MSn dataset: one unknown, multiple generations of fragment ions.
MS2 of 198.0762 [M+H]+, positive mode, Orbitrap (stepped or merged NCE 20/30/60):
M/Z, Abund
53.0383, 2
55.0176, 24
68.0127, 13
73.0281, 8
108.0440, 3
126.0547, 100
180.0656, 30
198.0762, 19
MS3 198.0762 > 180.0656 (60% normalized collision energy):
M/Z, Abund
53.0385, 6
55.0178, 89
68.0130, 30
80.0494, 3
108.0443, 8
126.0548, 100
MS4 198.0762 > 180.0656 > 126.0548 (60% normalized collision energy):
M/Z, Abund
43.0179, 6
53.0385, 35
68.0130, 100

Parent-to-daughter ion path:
C9H12NO4+ -(H2O)-> C9H10NO3+ -(C3H2O)-> C6H8NO2+
Q: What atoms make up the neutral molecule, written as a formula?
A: C9H11NO4
Q: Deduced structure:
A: Cc1cc(O)cc(=O)n1CCC(=O)O
Q: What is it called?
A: 3-(4-hydroxy-6-methyl-2-oxo-1,2-dihydropyridin-1-yl)propanoic acid
